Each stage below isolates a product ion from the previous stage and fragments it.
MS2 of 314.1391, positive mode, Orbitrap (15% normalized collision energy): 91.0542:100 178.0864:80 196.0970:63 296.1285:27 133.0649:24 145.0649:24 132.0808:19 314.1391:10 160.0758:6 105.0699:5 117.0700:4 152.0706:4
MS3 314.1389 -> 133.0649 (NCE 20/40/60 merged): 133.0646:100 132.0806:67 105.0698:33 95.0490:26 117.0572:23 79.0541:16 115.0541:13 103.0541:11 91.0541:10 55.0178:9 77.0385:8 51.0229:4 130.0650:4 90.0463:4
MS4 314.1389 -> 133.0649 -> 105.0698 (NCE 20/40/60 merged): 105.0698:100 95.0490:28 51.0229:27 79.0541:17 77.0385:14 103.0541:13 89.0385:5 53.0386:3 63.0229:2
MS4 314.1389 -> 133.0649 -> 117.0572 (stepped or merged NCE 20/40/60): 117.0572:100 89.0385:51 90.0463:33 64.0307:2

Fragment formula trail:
C18H20NO4+ -(C9H11NO3)-> C9H9O+ -(CO)-> C8H9+
What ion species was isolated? [M+H]+. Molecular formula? C18H19NO4. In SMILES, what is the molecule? c1(CC(=O)N(O)CC(Cc2ccccc2)C(=O)O)ccccc1. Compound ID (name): CPA inhibitor.
